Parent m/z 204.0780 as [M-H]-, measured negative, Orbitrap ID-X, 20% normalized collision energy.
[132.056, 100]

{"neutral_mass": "205.0851", "candidate_formulas": "C10H11N3O2 (+0.7 ppm), C7H12FN3O3 (-4.8 ppm), C5H12ClN7 (+4.9 ppm)", "formula": "C10H11N3O2", "fragments": "132.056 C7H6N3-", "name": "3-(5-methyl-2H-pyrazolo[3,4-b]pyridin-2-yl)propanoic acid", "smiles": "C(Cn1cc2cc(C)cnc2n1)C(=O)O"}
